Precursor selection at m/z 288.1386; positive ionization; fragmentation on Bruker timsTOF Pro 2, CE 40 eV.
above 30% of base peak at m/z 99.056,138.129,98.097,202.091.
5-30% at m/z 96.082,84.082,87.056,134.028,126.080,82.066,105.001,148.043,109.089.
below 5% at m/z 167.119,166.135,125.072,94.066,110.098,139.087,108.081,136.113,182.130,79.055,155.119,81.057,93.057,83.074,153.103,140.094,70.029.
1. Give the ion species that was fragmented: [M+H]+
2. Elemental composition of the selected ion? C12H22N3O3S+
3. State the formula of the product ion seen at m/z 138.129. C9H16N+
4. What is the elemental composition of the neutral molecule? C12H21N3O3S
5. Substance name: 1-{[1-(cyclopropanesulfonyl)piperidin-4-yl]methyl}imidazolidin-2-one
6. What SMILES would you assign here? O=C1NCCN1CC1CCN(S(=O)(=O)C2CC2)CC1
